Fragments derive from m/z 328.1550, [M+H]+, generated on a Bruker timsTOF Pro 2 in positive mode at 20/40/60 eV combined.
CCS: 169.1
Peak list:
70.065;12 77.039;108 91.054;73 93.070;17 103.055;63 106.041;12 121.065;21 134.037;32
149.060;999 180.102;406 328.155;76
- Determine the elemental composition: C19H21NO4
- Substructures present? amide, phenol, benzene ring
- Canonical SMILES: CCc1ccc(C(=O)N(C)CC2COc3ccccc3O2)c(O)c1
